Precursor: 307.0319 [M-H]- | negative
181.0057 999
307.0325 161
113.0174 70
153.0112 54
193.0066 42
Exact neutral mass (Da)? 308.0386. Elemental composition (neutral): C14H13ClN2O2S. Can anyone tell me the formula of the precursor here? C14H12ClN2O2S-. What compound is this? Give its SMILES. Cc1cnc(NC(=O)C2COc3ccc(Cl)cc3C2)s1. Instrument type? Bruker timsTOF Pro 2. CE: 20 eV. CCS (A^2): 171.8.
